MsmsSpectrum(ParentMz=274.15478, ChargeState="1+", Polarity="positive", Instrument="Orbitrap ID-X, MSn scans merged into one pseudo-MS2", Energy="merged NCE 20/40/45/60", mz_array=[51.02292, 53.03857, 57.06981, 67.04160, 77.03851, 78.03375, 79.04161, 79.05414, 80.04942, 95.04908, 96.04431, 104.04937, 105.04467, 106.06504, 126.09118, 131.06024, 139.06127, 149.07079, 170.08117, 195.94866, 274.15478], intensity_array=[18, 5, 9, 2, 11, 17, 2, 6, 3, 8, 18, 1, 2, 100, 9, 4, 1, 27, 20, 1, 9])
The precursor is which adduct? [M+H]+
Suggest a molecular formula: C15H19N3O2
Product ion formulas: 149.07079 C8H9N2O+; 106.06504 C7H8N+; 78.03375 C5H4N+; 77.03851 C6H5+; 57.06981 C4H9+
2D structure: CCc1cccnc1NC(=O)c1cc(C(C)(C)C)on1
